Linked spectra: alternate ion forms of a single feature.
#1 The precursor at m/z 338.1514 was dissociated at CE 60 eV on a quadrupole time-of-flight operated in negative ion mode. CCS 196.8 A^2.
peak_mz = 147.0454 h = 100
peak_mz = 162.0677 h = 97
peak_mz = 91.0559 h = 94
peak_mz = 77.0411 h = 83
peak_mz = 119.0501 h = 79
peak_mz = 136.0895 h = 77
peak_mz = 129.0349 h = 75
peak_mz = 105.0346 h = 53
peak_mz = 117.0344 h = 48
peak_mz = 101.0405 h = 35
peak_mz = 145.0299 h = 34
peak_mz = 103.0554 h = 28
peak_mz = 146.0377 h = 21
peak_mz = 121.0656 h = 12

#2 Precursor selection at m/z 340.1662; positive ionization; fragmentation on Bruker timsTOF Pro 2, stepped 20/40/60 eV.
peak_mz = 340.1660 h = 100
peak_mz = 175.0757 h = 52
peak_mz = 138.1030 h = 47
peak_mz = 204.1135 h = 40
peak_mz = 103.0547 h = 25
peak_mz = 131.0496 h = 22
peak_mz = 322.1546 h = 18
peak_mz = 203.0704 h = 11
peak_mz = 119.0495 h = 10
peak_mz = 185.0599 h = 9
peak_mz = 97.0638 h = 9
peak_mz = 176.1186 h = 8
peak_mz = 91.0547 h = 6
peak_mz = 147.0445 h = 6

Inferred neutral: 339.1587 from 338.1514 as [M-H]-; 339.1589 from 340.1662 as [M+H]+
Q: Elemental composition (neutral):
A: C19H21N3O3
Q: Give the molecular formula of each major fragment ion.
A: from the [M-H]- precursor, 162.0677 C8H8N3O-; 147.0454 C9H7O2-; 119.0501 C8H7O-; 91.0559 C7H7-; 77.0411 C6H5-
Q: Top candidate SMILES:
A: Cc1c(C2CC2)n[nH]c1NC(=O)C1CC1c1ccc2c(c1)OCCO2
